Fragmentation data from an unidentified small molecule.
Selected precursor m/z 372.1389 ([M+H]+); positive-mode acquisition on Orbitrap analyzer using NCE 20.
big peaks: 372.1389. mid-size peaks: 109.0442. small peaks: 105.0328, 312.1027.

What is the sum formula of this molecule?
C24H18FNO2
Connectivity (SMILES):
Cc1ccc2c(c1)c(=O)c(C(=O)c1ccccc1)cn2Cc1ccccc1F
